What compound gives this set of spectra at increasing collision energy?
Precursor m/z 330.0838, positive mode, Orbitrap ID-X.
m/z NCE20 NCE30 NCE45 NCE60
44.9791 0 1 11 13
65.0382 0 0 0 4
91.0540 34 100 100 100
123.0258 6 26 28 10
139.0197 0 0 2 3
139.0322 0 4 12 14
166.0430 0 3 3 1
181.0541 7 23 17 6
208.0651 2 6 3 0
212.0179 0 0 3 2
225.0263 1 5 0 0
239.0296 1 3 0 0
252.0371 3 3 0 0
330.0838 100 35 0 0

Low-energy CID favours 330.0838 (C15H16N5S2+), whereas high-energy CID favours 91.0540 (C7H7+).
ADDUCT	[M+H]+
FORMULA	C15H15N5S2
SMILES	CSc1nc(C)cc(-n2cnc(SCc3ccccc3)n2)n1
